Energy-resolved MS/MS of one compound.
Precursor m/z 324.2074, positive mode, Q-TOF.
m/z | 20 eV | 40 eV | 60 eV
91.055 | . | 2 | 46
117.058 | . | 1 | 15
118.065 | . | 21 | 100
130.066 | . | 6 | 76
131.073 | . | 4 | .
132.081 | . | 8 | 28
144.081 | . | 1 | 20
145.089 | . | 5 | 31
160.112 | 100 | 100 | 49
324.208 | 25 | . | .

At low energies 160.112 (C11H14N+) dominates the spectrum; 118.065 (C8H8N+) does so at high energies.
ADDUCT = [M+H]+
FRAGMENTS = 160.112 C11H14N+, 145.089 C10H11N+, 144.081 C10H10N+, 132.081 C9H10N+, 130.066 C9H8N+, 118.065 C8H8N+, 117.058 C8H7N+, 91.055 C7H7+
FORMULA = C20H25N3O
SMILES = Cc1cncc(CNC(=O)CCN2c3ccccc3CCC2C)c1
NAME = 3-(2-methyl-1,2,3,4-tetrahydroquinolin-1-yl)-N-[(5-methylpyridin-3-yl)methyl]propanamide
